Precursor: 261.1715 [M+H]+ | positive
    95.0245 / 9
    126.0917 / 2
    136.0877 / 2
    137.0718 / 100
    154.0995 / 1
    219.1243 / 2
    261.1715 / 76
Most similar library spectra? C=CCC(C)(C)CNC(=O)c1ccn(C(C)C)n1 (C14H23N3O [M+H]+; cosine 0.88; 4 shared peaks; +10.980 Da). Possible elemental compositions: C14H20N4O (+2.0 ppm), C14H28S2 (+3.8 ppm), C9H20F4N4 (+7.0 ppm), C13H24O5 (+7.1 ppm); 8 CHNOPSFCl formulas within 10 ppm. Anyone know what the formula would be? C14H20N4O. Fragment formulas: 137.0718 C7H9N2O+, 95.0245 C4H3N2O+. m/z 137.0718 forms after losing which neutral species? C7H12N2. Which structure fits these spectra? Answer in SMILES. CC(C)n1ccc(C(=O)NC2CCC(CC#N)C2)n1. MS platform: Bruker timsTOF Pro 2. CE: 20 eV. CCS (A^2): 162.1.
